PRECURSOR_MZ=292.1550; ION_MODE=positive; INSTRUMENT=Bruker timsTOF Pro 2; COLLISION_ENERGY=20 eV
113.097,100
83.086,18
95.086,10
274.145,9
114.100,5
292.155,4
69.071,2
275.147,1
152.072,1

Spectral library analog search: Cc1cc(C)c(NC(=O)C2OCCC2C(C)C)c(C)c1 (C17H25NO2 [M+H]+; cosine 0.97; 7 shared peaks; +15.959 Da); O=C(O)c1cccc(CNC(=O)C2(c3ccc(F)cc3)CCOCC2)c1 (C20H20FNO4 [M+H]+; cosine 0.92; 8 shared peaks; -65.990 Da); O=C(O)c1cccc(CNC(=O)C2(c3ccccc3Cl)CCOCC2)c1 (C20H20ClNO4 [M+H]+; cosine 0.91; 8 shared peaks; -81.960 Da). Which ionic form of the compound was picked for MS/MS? [M+H]+. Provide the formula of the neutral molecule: C16H21NO4. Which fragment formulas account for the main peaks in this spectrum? 274.145 C16H20NO3+, 113.097 C7H13O+, 95.086 C7H11+, 83.086 C6H11+. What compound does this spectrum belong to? rac-2-methyl-5-[(2R,3R)-3-(propan-2-yl)oxolane-2-amido]benzoic acid. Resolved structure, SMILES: Cc1ccc(NC(=O)C2OCCC2C(C)C)cc1C(=O)O.
